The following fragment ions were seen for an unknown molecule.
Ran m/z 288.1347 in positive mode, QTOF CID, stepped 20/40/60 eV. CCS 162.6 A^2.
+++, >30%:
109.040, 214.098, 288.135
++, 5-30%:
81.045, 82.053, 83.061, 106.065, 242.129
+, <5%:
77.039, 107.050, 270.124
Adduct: [M+H]+
Neutral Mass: 287.1270
Precursor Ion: C15H18N3O3+
Fragments: 270.124 C15H16N3O2+, 242.129 C14H16N3O+, 214.098 C12H12N3O+, 109.040 C5H5N2O+, 106.065 C7H8N+, 83.061 C4H7N2+, 82.053 C4H6N2+, 81.045 C4H5N2+
Neutral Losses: H2O (water) to 270.124, CH2O2 (formic acid (or H2O + CO)) to 242.129, C3H6O2 (C3H6O2 (methyl acetate or propionic acid)) to 214.098
Formula: C15H17N3O3
Rdbe: 9
Groups: carboxylic acid; amide; benzene ring; imidazole
Smiles: CC(Cc1ccc(NC(=O)c2cncn2C)cc1)C(=O)O
